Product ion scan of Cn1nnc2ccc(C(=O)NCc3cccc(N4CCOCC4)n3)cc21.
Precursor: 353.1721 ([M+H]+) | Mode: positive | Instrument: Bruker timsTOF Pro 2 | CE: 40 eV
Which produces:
77.0386:4 "C6H5+" | 78.0340:6 "C5H4N+" | 104.0500:14 "C7H6N+" | 106.0655:4 | 120.0687:2 "C7H8N2+" | 132.0450:14 "C8H6NO+" | 133.0766:6 "C8H9N2+" | 147.0926:2 "C9H11N2+" | 160.0513:100 "C8H6N3O+" | 177.1029:24 "C10H13N2O+" | 353.1725:3 "C18H21N6O2+"
CCS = 189.3
